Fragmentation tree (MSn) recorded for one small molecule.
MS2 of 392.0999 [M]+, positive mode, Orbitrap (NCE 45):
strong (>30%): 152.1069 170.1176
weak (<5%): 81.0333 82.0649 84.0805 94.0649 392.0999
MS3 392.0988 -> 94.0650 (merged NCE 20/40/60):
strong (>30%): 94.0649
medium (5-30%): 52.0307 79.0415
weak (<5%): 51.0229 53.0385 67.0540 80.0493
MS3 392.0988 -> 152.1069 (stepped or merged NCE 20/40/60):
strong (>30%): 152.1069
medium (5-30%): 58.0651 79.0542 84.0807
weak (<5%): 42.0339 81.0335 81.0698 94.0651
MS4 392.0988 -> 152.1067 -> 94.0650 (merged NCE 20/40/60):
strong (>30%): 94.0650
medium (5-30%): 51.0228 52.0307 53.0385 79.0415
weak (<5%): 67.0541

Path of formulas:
C19H22NO4S2+ -(C13H14O4S2)-> C6H8N+
C19H22NO4S2+ -(C10H8O3S2)-> C9H14NO+ -(C3H6O)-> C6H8N+
Top-ranked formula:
C19H22NO4S2+
Compound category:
Oxazinanes / Morpholines
Identify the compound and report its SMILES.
C[N+]1(C)C2CC(OC(=O)C(O)(c3cccs3)c3cccs3)CC1C1OC12
Known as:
Tiotropium
